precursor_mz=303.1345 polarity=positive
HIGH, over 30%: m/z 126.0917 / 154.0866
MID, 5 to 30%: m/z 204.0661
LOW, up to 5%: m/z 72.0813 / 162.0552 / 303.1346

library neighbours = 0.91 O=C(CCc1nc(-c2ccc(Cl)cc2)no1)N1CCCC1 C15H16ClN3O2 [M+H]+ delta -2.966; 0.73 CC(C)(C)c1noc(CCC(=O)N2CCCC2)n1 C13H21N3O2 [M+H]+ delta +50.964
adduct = [M+H-CH3OH]+
formula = C17H22N2O5
precursor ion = C16H19N2O4+
groups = ester; amide; lactam; methoxy; benzene ring
smiles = C(C)(C)(C(=O)OC)N(C)C(=O)CCN1C(=O)COc2ccccc21
instrument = Bruker timsTOF Pro 2
collision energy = 20 eV
ccs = 164.9
